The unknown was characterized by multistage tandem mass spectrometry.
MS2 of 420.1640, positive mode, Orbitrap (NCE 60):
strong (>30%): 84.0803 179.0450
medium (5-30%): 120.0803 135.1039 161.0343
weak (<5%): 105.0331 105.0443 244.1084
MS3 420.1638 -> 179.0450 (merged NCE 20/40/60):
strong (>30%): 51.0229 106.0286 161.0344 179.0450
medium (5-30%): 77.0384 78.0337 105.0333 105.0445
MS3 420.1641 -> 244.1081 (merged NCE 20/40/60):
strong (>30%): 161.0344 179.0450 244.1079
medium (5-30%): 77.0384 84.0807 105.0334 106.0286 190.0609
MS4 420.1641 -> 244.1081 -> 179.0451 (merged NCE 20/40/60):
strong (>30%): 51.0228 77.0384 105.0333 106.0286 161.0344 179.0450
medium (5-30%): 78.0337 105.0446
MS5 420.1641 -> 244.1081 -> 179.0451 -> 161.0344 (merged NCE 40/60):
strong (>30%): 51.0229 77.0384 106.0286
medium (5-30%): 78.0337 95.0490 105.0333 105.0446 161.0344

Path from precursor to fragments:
C20H21F3N5O2+ -(C7H7F3N2)-> C13H14N3O2+
Adduct: [M+H]+
Formula: C20H20F3N5O2
Smiles: FC(F)(F)c1cccnc1N(C)C1CCCN(C(=O)c2cc(-c3ccco3)[nH]n2)C1
